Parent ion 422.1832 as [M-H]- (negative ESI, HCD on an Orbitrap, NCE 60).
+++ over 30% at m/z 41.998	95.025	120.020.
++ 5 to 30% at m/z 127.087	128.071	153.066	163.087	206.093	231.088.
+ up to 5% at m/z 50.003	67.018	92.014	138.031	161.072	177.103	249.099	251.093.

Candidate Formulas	C22H25N5O4 (-0.4 ppm), C12H31F2N7O3S2 (+1.6 ppm), C16H26N9O3P (+2.0 ppm), C16H34N5O2PS2 (+3.1 ppm); 55 CHNOPSFCl formulas within 5 ppm
Formula	C22H25N5O4
Precursor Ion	C22H24N5O4-
Fragments	153.066 C7H9N2O2-, 127.087 C6H11N2O-, 120.020 C5H2N3O-, 95.025 C4H3N2O-, 41.998 CNO-
Groups	amide; benzene ring; piperidine
Smiles	CC(=O)N1CCC(NC(=O)C2CCCCN2C(=O)c2ccc(=O)[nH]n2)c2ccccc21
